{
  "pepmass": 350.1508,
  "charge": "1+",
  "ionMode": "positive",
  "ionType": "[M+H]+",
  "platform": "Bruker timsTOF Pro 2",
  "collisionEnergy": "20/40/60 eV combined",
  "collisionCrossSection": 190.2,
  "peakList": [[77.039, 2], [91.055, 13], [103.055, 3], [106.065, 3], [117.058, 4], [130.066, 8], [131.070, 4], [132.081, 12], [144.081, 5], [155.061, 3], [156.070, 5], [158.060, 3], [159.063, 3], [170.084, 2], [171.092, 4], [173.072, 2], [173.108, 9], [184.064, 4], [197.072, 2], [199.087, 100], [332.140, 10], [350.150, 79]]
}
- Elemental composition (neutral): C20H19N3O3
- Which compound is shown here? 2-methyl-3-[5-methyl-1-(3-methylphenyl)-1H-pyrazole-4-amido]benzoic acid
- What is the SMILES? Cc1cccc(-n2ncc(C(=O)Nc3cccc(C(=O)O)c3C)c2C)c1
